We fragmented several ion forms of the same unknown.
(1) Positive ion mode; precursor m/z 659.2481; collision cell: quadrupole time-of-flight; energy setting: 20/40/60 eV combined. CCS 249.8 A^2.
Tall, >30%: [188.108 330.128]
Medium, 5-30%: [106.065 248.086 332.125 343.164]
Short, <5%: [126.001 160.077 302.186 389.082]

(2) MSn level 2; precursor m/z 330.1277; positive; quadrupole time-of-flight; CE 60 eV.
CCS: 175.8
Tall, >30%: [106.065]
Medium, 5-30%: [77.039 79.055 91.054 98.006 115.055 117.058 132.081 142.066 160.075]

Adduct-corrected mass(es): 329.1204 from 659.2481 as [2M+H]+; 329.1204 from 330.1277 as [M+H]+.
{"formula": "C17H19N3O2S", "fragments": "from the [M+H]+ precursor, 132.081 C9H10N+; 117.058 C8H7N+; 106.065 C7H8N+; 79.055 C6H7+; 77.039 C6H5+", "smiles": "Cc1ncc(C(=O)NCc2cccc(NC(=O)C3CCC3)c2)s1"}
